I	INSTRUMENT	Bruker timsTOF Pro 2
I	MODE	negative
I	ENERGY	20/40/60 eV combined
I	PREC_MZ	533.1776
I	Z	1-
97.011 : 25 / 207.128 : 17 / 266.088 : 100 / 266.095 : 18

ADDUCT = [2M-H]-
FORMULA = C13H17NO3S
RDBE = 6
NAME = 4-(3-methylthiophene-2-amido)cyclohexane-1-carboxylic acid
SMILES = Cc1ccsc1C(=O)NC1CCC(C(=O)O)CC1
